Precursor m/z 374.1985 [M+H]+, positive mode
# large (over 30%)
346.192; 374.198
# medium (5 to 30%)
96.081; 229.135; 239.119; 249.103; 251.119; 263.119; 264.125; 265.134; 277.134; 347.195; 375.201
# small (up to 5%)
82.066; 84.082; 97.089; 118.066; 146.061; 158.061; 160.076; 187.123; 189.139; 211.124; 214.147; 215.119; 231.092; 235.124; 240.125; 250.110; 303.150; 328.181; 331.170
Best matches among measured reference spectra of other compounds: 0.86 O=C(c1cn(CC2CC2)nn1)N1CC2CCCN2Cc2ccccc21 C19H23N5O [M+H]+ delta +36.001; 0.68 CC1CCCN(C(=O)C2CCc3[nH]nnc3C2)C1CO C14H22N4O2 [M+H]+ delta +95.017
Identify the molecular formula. C22H23N5O
Can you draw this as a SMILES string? Cc1ccc(-n2cc(C(=O)N3CC4CCCN4Cc4ccccc43)nn2)cc1
MS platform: Bruker timsTOF Pro 2
Which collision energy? 20 eV
Collision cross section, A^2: 195.4
